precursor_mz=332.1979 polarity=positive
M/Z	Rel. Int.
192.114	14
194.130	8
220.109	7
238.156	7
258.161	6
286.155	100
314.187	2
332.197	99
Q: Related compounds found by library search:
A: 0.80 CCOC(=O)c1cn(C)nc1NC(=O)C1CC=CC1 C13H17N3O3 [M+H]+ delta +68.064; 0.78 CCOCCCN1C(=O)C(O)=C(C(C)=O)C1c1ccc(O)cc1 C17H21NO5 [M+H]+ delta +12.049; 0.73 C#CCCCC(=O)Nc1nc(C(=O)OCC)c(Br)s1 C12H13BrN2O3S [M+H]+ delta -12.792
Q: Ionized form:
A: [M+H]+
Q: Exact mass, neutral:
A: 331.1896
Q: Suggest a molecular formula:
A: C18H25N3O3
Q: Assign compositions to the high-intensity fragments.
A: 286.155 C16H20N3O2+; 194.130 C10H16N3O+; 192.114 C10H14N3O+
Q: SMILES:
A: CCOC(=O)c1[nH]c(C2CCN(C(=O)C3CC=CC3)CC2)nc1C
Q: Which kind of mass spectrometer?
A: Bruker timsTOF Pro 2
Q: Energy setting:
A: 20 eV
Q: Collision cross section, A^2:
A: 180.6
